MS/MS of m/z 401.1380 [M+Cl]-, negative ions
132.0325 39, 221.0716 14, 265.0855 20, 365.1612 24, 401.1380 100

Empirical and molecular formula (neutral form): C20H22N4O3
What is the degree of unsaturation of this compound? 12
Top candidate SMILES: O=C(NCc1ccccc1)Nc1ccc2onc(CN3CCOCC3)c2c1
MS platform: Orbitrap ID-X, MSn scans merged into one pseudo-MS2
Energy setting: stepped or merged NCE 15/20/40/60
